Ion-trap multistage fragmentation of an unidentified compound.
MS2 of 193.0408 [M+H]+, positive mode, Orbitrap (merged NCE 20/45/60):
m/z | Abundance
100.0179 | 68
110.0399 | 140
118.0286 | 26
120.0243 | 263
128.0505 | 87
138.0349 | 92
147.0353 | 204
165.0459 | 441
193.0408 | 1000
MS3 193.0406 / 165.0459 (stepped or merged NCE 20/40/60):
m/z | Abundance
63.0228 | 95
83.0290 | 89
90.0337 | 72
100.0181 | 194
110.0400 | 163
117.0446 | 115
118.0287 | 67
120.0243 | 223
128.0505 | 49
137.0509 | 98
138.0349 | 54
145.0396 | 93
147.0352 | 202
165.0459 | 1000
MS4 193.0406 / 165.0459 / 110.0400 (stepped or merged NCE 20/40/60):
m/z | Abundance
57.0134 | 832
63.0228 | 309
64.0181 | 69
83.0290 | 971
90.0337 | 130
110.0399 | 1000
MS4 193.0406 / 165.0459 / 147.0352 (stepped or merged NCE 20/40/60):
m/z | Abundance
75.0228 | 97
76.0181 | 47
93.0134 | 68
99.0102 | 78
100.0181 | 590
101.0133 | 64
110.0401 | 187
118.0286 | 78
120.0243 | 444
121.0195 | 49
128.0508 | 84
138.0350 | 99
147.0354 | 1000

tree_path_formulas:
C9H6FN2O2+, minus CO gives C8H6FN2O+, minus C2HNO gives C6H5FN+
C9H6FN2O2+, minus CO gives C8H6FN2O+, minus H2O gives C8H4FN2+
formula	C9H5FN2O2
smiles	O=C(O)c1ccnc2cc(F)cnc12
